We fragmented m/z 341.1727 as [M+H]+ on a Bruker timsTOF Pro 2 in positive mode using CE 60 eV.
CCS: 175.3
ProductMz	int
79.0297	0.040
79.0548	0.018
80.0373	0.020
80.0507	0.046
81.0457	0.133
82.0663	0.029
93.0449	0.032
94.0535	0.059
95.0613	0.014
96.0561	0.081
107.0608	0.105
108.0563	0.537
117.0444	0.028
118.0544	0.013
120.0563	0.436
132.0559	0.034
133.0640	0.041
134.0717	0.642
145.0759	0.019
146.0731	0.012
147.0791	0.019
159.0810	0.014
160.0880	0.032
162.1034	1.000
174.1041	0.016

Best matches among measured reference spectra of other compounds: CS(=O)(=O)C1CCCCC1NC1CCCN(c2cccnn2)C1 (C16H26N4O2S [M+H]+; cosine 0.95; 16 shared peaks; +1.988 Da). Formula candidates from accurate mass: C17H20N6O2 (+1.9 ppm), C22H25FS (-2.0 ppm), C14H24ClF3N4 (+3.7 ppm), C12H20F4N6O (+5.7 ppm); 50 CHNOPSFCl formulas within 10 ppm. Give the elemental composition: C17H20N6O2. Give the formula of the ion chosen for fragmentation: C17H21N6O2+. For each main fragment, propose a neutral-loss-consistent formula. 162.1034 C9H12N3+; 134.0717 C7H8N3+; 120.0563 C6H6N3+; 108.0563 C5H6N3+; 81.0457 C4H5N2+. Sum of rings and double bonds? 11. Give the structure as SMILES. c1cc(-c2noc(CN(C)C3CCCN(c4cccnn4)C3)n2)co1. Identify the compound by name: N-{[3-(furan-3-yl)-1,2,4-oxadiazol-5-yl]methyl}-N-methyl-1-(pyridazin-3-yl)piperidin-3-amine.
